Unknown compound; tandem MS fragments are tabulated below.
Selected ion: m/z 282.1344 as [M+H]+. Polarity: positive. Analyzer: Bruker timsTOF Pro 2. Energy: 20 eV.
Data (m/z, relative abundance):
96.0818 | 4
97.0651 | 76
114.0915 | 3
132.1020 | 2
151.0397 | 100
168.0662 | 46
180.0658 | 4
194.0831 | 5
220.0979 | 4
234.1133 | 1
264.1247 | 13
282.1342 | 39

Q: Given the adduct [M+H]+, what is the neutral mass? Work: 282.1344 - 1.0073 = 281.1271 Da.
Only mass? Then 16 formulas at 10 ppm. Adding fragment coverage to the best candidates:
C14H19NO5 +2.8 ppm, 100%
C12H21F2NO2S +3.6 ppm, 100%
C9H20ClN5O3 +5.9 ppm, 43%
C12H16FN5O2 -6.0 ppm, 61%
Equal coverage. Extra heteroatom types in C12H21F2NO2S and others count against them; C14H19NO5 stands (+2.8 ppm, RDBE 6).
Annotated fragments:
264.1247 C14H18NO4+, loss of water (H2O)
220.0979 C12H14NO3+, loss of C2H6O2
194.0831 C10H12NO3+, loss of C4H8O2
168.0662 C8H10NO3+, loss of C6H10O2
151.0397 C8H7O3+, loss of C6H13NO2
97.0651 C6H9O+, loss of C8H11NO4
96.0818 C6H10N+, loss of C8H10O5
Fragments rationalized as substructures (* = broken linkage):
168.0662 *NC(=O)c1cccc(OC)c1O
151.0397 *C(=O)c1cccc(OC)c1O
97.0651 *CC1(*)CCOC1C
Record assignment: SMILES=COc1cccc(C(=O)NCC2(O)CCOC2C)c1O; formula=C14H19NO5
